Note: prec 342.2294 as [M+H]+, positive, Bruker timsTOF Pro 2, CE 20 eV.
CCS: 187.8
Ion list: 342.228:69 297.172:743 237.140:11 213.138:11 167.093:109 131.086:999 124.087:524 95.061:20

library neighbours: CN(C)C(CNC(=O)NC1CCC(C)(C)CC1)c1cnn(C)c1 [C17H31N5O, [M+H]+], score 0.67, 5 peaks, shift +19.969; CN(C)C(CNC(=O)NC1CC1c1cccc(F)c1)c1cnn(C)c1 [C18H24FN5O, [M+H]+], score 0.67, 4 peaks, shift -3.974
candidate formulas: C19H27N5O (+1.7 ppm), C18H32ClN3O (-3.7 ppm), C13H29F2N5O3 (-5.0 ppm); 18 CHNOPSFCl formulas within 10 ppm
formula: C19H27N5O
smiles: C1CCc2cc(CNC(=O)NCC(c3cnn(C)c3)N(C)C)ccc21
